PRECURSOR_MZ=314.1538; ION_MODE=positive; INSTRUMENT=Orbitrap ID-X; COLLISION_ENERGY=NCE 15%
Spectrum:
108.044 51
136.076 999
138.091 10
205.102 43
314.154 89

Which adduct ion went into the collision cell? [M+H]+
Calculate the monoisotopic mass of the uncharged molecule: 313.1460
Proposed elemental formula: C14H23N3O3S
Composition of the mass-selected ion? C14H24N3O3S+
Substructures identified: tertiary amine; sulfonamide; pyridine; piperazine
Which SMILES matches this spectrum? CCOc1ccc(CN2CCN(S(=O)(=O)CC)CC2)cn1
Molecule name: 1-(ETHANESULFONYL)-4-[(6-ETHOXYPYRIDIN-3-YL)METHYL]PIPERAZINE
